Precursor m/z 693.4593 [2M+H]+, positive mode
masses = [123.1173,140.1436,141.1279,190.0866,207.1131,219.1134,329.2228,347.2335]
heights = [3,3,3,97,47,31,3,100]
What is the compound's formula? C20H30N2O3. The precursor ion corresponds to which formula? C40H61N4O6+. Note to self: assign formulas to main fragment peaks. 347.2335 C20H31N2O3+, 329.2228 C20H29N2O2+, 219.1134 C12H15N2O2+, 207.1131 C11H15N2O2+, 190.0866 C11H12NO2+, 123.1173 C9H15+. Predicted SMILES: CC(C)NC(=O)c1ccc(C(=O)NCC2CCOC2C(C)(C)C)cc1. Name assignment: N1-{[(2S,3R)-2-tert-butyloxolan-3-yl]methyl}-N4-(propan-2-yl)benzene-1,4-dicarboxamide. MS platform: Bruker timsTOF Pro 2. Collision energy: 40 eV. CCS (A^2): 271.1.
